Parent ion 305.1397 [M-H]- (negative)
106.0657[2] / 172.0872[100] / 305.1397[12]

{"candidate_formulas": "C13H18F4N4 (+0.7 ppm), C15H24F2O2S (+1.5 ppm), C14H23FO6 (-2.9 ppm), C18H18N4O (-3.5 ppm), C12H23ClN4O3 (+3.6 ppm); 13 CHNOPSFCl formulas within 5 ppm", "formula": "C18H18N4O", "smiles": "Cc1ccc(NC(=O)Nc2cc(C)nn2-c2ccccc2)cc1", "name": "N-(4-methylphenyl)-N'-(3-methyl-1-phenyl-1H-pyrazol-5-yl)urea", "instrument": "Orbitrap ID-X", "collision_energy": "NCE 15"}
